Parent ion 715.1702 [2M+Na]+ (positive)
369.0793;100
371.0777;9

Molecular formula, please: C16H15FN4O2S. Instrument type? Bruker timsTOF Pro 2. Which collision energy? 40 eV. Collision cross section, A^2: 263.4.
